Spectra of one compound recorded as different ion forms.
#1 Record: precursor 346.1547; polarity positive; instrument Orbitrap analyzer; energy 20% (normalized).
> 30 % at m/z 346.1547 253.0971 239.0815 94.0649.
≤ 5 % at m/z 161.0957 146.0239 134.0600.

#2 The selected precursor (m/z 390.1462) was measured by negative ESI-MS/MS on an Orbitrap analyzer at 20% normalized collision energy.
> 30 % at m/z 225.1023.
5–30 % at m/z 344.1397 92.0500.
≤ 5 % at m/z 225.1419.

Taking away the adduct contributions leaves 345.1474 from 346.1547 as [M+H]+; 345.1480 from 390.1462 as [M+HCOO]-.
What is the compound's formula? C21H19N3O2. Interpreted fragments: from the [M+H]+ precursor, 253.0971 C15H13N2O2+; 239.0815 C14H11N2O2+; 94.0649 C6H8N+. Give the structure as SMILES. CN(C(=O)c1cccc(NC(=O)Nc2ccccc2)c1)c1ccccc1.
